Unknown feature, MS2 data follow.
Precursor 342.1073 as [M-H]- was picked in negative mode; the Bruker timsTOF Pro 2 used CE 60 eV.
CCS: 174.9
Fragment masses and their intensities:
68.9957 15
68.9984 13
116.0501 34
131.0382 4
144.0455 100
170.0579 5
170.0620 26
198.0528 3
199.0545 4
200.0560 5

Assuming [M-H]-, subtracting the adduct gives 342.1073 + 1.0073 = 343.1146 Da for the neutral.
Formula: C15H16F3N3O3, +0.6 ppm, RDBE 8 (one of 72 candidates at 10 ppm).
MS2 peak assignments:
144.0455 C9H6NO-, loss of C6H9F3N2O2
116.0501 C8H6N-, loss of C7H9F3N2O3
68.9957 CF3-, loss of C14H15N3O3
Assigned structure CN(CC(O)C(F)(F)F)C(=O)NCc1cc(=O)[nH]c2ccccc12; molecular formula C15H16F3N3O3.
